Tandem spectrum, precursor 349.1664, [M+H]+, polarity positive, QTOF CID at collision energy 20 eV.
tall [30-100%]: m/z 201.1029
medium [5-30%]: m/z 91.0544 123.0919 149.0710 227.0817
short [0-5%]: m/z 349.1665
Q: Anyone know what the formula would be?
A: C20H20N4O2
Q: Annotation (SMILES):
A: CC(NC(=O)Nc1cccn(Cc2ccccc2)c1=O)c1ccncc1
